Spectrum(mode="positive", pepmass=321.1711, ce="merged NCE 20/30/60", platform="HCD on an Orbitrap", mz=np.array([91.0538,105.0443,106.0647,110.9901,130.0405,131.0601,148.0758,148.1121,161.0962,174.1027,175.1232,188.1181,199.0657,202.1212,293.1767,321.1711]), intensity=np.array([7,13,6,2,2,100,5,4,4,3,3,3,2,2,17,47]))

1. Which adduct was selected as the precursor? [M+H]+
2. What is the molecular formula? C19H20N4O
3. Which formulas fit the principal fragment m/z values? 293.1767 C18H21N4+, 161.0962 C11H13O+, 148.1121 C10H14N+, 148.0758 C9H10NO+, 131.0601 C8H7N2+, 106.0647 C7H8N+, 105.0443 C6H5N2+, 91.0538 C7H7+
4. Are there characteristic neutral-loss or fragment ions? 91.0538 = benzyl/tropylium
5. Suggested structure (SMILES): O=C1CN(Cc2cn3ccccc3n2)CCN1Cc1ccccc1
